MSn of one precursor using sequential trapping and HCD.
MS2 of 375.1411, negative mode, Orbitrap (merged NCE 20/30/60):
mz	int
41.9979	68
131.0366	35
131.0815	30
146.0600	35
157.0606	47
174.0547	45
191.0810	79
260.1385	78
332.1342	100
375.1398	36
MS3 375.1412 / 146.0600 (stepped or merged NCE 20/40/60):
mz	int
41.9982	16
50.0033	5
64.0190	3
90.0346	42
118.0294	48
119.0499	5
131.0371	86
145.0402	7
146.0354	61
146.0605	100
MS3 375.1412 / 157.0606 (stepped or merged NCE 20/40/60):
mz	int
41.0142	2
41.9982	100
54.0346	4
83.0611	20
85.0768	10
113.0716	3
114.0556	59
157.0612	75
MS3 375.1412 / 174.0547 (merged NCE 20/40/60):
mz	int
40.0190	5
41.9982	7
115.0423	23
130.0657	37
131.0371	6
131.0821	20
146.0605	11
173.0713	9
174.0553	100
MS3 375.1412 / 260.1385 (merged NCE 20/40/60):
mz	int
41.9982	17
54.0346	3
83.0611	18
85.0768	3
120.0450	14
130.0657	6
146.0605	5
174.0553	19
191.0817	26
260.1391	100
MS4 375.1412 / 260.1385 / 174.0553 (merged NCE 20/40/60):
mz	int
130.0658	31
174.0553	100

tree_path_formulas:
C16H19N6O5-, minus C8H13N2O4 gives C8H6N4O-
Q: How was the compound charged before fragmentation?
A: [M-H]-
Q: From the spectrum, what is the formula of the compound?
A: C16H20N6O5
Q: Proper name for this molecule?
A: N~5~-carbamoyl-N~2~-((2S)-2-(4-oxo-1,2,3-benzotriazin-3(4H)-yl)propanoyl)-L-ornithine
Q: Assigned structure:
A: CC(C(=O)NC(CCCNC(N)=O)C(=O)O)n1nnc2ccccc2c1=O
